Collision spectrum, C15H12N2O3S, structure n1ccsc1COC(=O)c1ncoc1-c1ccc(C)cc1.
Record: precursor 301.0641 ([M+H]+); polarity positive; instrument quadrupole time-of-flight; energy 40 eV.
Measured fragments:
91.055 4%
98.006 100%
103.055 15%
119.050 21%
130.066 45%
144.081 3%
158.061 27%
186.056 19%
CCS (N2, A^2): 167.8
